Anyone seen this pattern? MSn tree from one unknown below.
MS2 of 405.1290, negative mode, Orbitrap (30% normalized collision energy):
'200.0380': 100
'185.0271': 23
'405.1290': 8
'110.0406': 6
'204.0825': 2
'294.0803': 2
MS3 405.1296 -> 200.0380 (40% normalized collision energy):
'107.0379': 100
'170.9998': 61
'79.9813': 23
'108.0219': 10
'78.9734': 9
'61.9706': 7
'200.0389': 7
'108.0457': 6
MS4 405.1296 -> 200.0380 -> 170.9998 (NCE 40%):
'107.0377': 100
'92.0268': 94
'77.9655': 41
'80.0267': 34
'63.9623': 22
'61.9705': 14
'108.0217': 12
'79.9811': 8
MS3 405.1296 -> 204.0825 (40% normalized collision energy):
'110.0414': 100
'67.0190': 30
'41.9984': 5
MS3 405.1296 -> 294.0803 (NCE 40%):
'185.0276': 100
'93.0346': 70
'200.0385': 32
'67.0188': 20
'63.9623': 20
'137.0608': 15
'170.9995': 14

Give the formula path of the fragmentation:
C20H22FN2O4S- -(C12H12FNO)-> C8H10NO3S- -(C2H5)-> C6H5NO3S-
C20H22FN2O4S- -(C8H11NO3S)-> C12H11FNO-
C20H22FN2O4S- -(C6H6FN)-> C14H16NO4S-
1. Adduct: [M-H]-
2. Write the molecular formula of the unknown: C20H23FN2O4S
3. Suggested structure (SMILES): CCOc1cccc(S(=O)(=O)N2CCC(C(=O)Nc3ccc(F)cc3)CC2)c1
